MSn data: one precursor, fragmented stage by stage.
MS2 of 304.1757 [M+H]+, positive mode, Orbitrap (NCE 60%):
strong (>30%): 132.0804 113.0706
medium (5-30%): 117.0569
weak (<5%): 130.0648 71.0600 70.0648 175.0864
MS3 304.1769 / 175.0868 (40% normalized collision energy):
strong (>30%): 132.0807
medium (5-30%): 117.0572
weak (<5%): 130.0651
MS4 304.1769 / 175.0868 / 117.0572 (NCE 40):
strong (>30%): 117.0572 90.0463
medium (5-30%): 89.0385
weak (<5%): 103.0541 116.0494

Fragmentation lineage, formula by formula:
C15H22N5O2+, minus C5H11N3O gives C10H11N2O+, minus C2H4NO gives C8H7N+
Formula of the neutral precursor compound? C15H21N5O2
Which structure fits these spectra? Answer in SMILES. N(CCN1CCNC1=O)C(=O)NC1CCCc2cccnc21
